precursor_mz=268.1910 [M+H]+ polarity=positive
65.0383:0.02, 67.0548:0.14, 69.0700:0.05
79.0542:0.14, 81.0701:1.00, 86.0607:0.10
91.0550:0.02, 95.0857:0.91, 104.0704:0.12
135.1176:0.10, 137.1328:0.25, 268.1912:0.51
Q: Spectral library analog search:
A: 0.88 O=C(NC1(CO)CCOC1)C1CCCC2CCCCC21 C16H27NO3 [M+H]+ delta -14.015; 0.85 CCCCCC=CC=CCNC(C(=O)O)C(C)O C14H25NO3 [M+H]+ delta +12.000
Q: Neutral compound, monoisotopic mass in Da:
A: 267.1834
Q: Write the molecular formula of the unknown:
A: C15H25NO3
Q: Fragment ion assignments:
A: 137.1328 C10H17+; 95.0857 C7H11+; 81.0701 C6H9+; 79.0542 C6H7+; 67.0548 C5H7+
Q: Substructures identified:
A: amide, alcohol
Q: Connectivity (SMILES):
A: O=C(C1CCC2CCCCC2C1)N1CC(O)(CO)C1
Q: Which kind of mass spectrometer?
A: Bruker timsTOF Pro 2
Q: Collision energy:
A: 40 eV
Q: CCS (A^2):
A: 168.2
